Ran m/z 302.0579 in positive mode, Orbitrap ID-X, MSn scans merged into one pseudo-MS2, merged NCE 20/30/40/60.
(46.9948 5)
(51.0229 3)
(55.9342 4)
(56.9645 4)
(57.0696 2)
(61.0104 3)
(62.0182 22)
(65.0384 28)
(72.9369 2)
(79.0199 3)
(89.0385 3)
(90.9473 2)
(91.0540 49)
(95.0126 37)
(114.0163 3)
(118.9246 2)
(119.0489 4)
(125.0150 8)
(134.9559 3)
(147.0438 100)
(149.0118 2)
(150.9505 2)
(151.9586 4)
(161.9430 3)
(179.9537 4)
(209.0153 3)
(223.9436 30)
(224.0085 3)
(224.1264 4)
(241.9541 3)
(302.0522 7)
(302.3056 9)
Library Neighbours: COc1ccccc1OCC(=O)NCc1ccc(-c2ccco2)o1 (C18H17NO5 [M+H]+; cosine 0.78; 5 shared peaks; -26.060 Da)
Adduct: [M+H]+
Neutral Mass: 301.0506
Formula: C16H12ClNO3
Fragments: 147.0438 C9H7O2+; 91.0540 C7H7+; 65.0384 C5H5+
Diagnostic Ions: 125.0150 = chlorobenzyl
Smiles: O=C(NCc1ccc(-c2ccco2)o1)c1ccccc1Cl
